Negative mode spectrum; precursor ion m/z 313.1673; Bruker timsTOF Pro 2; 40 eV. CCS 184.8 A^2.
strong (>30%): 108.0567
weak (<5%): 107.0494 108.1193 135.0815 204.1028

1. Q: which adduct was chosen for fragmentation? [M-H]-
2. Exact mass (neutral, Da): 314.1743
3. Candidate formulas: C17H22N4O2 (+1.0 ppm), C15H27N2O3P (-4.3 ppm), C15H21F3N4 (+8.7 ppm), C13H18N10 (+9.5 ppm); 29 CHNOPSFCl formulas within 10 ppm
4. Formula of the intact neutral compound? C17H22N4O2
5. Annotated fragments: 108.0567 C5H6N3-
6. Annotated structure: CC(C)c1ccc(O)c(C(=O)NCCn2cnnc2C2CC2)c1
